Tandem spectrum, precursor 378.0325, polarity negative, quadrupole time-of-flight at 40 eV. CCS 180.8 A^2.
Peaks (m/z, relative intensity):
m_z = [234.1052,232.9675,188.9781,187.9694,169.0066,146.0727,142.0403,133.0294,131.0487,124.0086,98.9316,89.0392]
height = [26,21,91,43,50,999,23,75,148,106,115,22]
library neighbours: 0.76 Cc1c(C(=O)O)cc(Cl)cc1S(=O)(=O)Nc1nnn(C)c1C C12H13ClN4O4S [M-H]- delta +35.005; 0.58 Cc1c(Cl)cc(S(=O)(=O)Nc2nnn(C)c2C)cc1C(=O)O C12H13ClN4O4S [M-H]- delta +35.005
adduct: [M-H]-
candidate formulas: C11H17ClF2NO7P (-0.4 ppm), C16H14ClN3O4S (+1.1 ppm), C20H8F3N3S (+1.8 ppm), C19H10ClF4NO (+2.8 ppm), C10H12F3NO11 (+9.3 ppm); 167 CHNOPSFCl formulas within 10 ppm
formula: C16H14ClN3O4S
fragments: 188.9781 C7H6ClO2S-; 169.0066 C8H6ClO2-; 146.0727 C8H8N3-; 133.0294 C8H5O2-
smiles: CNc1ccc(C#N)cc1NS(=O)(=O)c1cc(C(=O)O)cc(C)c1Cl
name: 4-chloro-3-{[5-cyano-2-(methylamino)phenyl]sulfamoyl}-5-methylbenzoic acid
